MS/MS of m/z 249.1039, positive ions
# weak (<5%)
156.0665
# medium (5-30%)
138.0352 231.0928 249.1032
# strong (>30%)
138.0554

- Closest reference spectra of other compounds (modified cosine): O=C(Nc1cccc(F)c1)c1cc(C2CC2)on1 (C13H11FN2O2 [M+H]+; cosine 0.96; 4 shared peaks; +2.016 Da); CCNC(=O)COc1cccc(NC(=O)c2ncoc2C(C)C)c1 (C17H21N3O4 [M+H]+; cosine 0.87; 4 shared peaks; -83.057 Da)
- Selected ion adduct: [M+H]+
- Candidate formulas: C13H13FN2O2 (+2.1 ppm), C10H17ClF4 (+4.6 ppm), C11H18FO3P (-4.6 ppm), C8H14ClFN6 (+5.5 ppm); 17 CHNOPSFCl formulas within 10 ppm
- What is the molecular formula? C13H13FN2O2
- Precursor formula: C13H14FN2O2+
- What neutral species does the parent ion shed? H2O (water) to 231.0928
- Structural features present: amide; benzene ring; aryl fluoride
- Best-matching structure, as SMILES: CC(C)c1cc(C(=O)Nc2cccc(F)c2)no1
- MS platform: Bruker timsTOF Pro 2
- Collision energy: 20 eV
- CCS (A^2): 157.3
